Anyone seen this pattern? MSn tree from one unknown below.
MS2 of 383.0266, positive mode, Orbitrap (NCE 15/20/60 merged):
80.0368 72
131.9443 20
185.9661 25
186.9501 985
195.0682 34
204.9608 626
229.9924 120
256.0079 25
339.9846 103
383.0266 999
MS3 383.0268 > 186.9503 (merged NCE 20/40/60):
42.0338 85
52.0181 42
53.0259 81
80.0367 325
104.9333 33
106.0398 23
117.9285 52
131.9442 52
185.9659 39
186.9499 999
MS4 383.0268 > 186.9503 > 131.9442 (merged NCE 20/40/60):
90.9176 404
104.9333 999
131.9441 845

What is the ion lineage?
C15H17BrClN4O+ -(C10H13ClN2)-> C5H4BrN2O+ -(C2HNO)-> C3H3BrN+
Question: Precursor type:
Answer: [M+H]+
Question: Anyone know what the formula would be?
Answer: C15H16BrClN4O
Question: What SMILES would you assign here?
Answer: Cn1cc(Br)c(C(=O)N2CCN(c3cccc(Cl)c3)CC2)n1
Question: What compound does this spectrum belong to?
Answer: 1-[(4-bromo-1-methyl-1H-pyrazol-3-yl)carbonyl]-4-(3-chlorophenyl)piperazine
